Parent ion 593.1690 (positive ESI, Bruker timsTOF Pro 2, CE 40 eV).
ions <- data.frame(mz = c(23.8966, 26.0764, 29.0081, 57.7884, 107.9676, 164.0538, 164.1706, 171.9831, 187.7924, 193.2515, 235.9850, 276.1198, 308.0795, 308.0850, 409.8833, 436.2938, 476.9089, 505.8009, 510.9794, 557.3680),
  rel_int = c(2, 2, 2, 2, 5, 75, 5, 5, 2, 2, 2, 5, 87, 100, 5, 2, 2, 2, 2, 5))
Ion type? [2M+Na]+. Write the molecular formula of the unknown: C10H15N5O3S. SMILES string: N1CCN(C(=O)C(C)Sc2n[nH]c(=O)n2CC)C1=O.
